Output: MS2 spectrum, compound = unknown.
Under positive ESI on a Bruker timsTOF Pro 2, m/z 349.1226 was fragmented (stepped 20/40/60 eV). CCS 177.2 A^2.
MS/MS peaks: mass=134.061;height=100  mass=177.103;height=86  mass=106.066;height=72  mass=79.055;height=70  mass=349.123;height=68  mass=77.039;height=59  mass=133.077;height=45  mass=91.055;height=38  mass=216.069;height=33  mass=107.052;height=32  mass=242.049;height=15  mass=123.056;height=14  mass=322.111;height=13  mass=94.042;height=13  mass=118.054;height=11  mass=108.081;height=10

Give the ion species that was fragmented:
[M+H]+
Composition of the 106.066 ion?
C7H8N+
Neutral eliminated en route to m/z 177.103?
C7H8O3S
Substructure-indicative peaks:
77.039 = phenyl
Which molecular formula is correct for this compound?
C17H20N2O4S
Sum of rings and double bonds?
9
Best-matching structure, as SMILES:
CS(=O)(=O)c1ccc(OCCNC(=O)C2(C#N)CC3(CC3)C2)cc1
Identify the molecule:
5-cyano-N-[2-(4-methanesulfonylphenoxy)ethyl]spiro[2.3]hexane-5-carboxamide
